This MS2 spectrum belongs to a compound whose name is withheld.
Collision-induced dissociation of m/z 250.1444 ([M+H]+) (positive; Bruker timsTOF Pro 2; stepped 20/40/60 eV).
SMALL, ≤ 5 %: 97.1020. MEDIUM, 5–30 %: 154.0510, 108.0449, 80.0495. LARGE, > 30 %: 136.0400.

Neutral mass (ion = [M+H]+): 250.1444 - 1.0073 = 249.1371 Da.
Of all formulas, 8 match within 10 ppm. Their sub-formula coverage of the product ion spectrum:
C7H19N7OS -0.2 ppm, 93%
C14H19NO3 +2.5 ppm, 100%
C12H21F2NS +3.4 ppm, 22%
C9H20ClN5O +6.0 ppm, 86%
C8H20N5O2P +6.7 ppm, 22%
C14H19NO3 (+2.5 ppm, RDBE 6) gives the best fit to the product ions.
Major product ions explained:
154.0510 C7H8NO3+, loss of C7H12
136.0400 C7H6NO2+, loss of C7H14O
108.0449 C6H6NO+, loss of C8H14O2
97.1020 C7H13+, loss of C7H7NO3
80.0495 C5H6N+, loss of C9H14O3
Rough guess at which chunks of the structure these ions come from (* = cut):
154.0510 *OC(=O)c1ccc(C)[nH]c1=O
136.0400 *C(=O)c1ccc(C)[nH]c1=O
108.0449 *c1ccc(C)[nH]c1=O
97.1020 *CC1CCCCC1
Note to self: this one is Cc1ccc(C(=O)OCC2CCCCC2)c(=O)[nH]1, C14H19NO3.
